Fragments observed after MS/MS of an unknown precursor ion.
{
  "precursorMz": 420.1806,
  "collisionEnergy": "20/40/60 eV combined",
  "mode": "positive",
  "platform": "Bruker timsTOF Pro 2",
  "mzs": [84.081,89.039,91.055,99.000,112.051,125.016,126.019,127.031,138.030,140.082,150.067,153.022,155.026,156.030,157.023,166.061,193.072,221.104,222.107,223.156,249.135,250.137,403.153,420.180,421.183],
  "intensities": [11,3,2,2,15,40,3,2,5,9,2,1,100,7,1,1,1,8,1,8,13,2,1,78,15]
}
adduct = [M+H]+
formula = C20H26ClN5O3
smiles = CCOc1cc(NC2CCN(C(=O)NCc3ccc(Cl)cc3OC)CC2)ncn1
name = N-[(4-chloro-2-methoxyphenyl)methyl]-4-[(6-ethoxypyrimidin-4-yl)amino]piperidine-1-carboxamide
